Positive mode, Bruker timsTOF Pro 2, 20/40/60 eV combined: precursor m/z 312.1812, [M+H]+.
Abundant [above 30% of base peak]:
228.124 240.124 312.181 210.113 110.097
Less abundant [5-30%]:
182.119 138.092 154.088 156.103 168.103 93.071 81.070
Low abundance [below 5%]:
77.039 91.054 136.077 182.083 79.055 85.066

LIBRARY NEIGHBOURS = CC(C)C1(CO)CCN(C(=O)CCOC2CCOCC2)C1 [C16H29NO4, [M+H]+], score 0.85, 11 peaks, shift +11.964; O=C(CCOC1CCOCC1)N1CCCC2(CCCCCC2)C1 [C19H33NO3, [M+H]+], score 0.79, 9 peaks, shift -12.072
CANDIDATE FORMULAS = C9H25N7O3S (-0.1 ppm), C16H25NO5 (+2.1 ppm), C17H26FNOS (+6.5 ppm); 19 CHNOPSFCl formulas within 10 ppm
FORMULA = C16H25NO5
GROUPS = carboxylic acid, amide, pyrrolidine
SMILES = N1(C(=O)CCOC2CCOCC2)CC2CCCC2(C(=O)O)C1
